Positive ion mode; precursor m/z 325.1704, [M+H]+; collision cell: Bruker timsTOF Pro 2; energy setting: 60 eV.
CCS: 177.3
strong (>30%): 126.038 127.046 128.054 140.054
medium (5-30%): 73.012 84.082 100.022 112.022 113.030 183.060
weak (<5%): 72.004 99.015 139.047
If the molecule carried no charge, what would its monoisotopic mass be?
324.1620
Precursor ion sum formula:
C15H25N4O2S+
Signature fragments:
84.082 = tetrahydropyridinium (piperidine type)
Molecular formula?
C15H24N4O2S
Index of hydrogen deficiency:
6
Q: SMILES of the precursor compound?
CC(=O)N1CCC(NC(=O)NCC(C)c2nc(C)cs2)CC1
